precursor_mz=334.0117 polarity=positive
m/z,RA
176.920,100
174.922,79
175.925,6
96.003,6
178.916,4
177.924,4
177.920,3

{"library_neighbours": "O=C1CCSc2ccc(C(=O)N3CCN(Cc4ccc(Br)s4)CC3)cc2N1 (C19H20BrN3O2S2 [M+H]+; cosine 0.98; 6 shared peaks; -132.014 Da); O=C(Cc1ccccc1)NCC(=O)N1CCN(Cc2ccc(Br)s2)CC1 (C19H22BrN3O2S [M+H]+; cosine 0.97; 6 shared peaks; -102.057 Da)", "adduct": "[M+H]+", "neutral_mass": "333.0034", "formula": "C12H16BrNO3S", "fragments": "174.922 C5H4BrS+, 96.003 C5H4S+", "smiles": "COC(=O)CC1CN(Cc2sccc2Br)CCO1", "instrument": "Bruker timsTOF Pro 2", "collision_energy": "40 eV", "ccs": "160.8"}
